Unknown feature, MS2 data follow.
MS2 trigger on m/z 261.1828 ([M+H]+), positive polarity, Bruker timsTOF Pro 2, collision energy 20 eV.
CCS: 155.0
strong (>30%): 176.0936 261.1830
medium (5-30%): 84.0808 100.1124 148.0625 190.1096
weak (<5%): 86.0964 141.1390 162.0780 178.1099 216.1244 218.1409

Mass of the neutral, [M+H]+ basis: 261.1828 - 1.0073 = 260.1755 Da
Within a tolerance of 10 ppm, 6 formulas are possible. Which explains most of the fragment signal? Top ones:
C13H20N6 +2.2 ppm, 100%
C12H25ClN4 -4.8 ppm, 20%
C12H24N2O4 +7.4 ppm, 23%
Chosen: C13H20N6. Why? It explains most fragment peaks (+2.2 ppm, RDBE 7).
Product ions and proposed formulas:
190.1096 C9H12N5+, loss of C4H9N
176.0936 C8H10N5+, loss of C5H11N
148.0625 C6H6N5+, loss of C7H15N
100.1124 C6H14N+, loss of C7H7N5
84.0808 C5H10N+, loss of C8H11N5
Candidate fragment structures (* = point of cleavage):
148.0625 *CN(*)c1nccn2cnnc12
The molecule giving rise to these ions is CCN1CCCN(c2nccn3cnnc23)C(C)C1 (C13H20N6).
